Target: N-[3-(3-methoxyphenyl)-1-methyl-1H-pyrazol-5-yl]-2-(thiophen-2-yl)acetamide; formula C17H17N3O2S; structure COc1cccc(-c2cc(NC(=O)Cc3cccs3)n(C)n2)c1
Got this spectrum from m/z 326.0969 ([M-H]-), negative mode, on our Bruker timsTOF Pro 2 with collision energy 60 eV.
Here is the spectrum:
ProductMz, INTENSITY, Annotation
94.9958, 9, C5H3S-
94.9995, 2, 
96.0046, 100, C5H4S-
97.0126, 30, C5H5S-
117.0356, 3, 
118.0293, 6, 
159.0534, 3, 
186.0678, 16, C10H8N3O-
